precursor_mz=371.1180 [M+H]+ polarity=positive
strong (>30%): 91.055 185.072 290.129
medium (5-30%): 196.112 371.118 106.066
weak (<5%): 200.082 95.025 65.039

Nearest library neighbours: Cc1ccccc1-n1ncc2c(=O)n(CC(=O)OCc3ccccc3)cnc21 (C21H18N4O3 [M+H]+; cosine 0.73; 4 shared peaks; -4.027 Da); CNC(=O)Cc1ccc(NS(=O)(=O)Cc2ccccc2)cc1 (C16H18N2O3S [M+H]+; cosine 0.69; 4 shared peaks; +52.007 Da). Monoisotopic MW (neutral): 370.1100. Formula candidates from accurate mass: C18H18N4O3S (+2.1 ppm), C15H22ClF3N2OS (+3.7 ppm), C13H22ClF2N4O2P (-8.0 ppm); 124 CHNOPSFCl formulas within 10 ppm. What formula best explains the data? C18H18N4O3S. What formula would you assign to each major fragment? 290.129 C18H16N3O+; 185.072 C11H9N2O+; 91.055 C7H7+. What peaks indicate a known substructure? 91.055 = benzyl/tropylium. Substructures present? amide; sulfonamide; benzene ring; pyrazole. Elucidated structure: NS(=O)(=O)Cc1ccc(NC(=O)c2cnn(Cc3ccccc3)c2)cc1. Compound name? 1-benzyl-N-[4-(sulfamoylmethyl)phenyl]-1H-pyrazole-4-carboxamide. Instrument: Bruker timsTOF Pro 2. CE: 20/40/60 eV combined. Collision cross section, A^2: 184.0.
